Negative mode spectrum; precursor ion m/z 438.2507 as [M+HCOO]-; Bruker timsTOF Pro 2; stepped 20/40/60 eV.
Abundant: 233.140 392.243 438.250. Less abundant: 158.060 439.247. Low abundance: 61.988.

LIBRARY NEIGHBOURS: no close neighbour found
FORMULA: C23H31N5O
FRAGMENTS: 392.243 C23H30N5O-; 233.140 C12H17N4O-; 158.060 C10H8NO-
NEUTRAL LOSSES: CH2O2 (formic acid from the adduct) to 392.243
SMILES: CN1CCC(NC(=O)NC2CCN(Cc3ccncc3)CC2)C1c1ccccc1
